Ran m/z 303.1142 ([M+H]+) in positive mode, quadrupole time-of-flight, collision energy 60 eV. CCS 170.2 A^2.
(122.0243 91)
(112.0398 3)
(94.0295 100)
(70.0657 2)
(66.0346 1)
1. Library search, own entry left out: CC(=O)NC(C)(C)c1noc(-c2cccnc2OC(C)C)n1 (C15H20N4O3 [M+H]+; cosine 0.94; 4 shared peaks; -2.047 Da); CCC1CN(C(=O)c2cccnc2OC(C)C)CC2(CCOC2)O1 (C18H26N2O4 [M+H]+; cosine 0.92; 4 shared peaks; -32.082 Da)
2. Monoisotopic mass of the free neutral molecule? 302.1067
3. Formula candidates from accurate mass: C16H15FN2O3 (+0.8 ppm), C13H19ClF4O (+2.9 ppm), C12H24Cl2O4 (+5.8 ppm), C24H14 (-8.7 ppm); 51 CHNOPSFCl formulas within 10 ppm
4. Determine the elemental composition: C16H15FN2O3
5. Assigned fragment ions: 112.0398 C5H6NO2+
6. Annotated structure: c1c(F)cccc1OC1CCN(C(=O)c2cccnc2O)C1
7. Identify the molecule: 3-[3-(3-fluorophenoxy)pyrrolidine-1-carbonyl]pyridin-2-ol
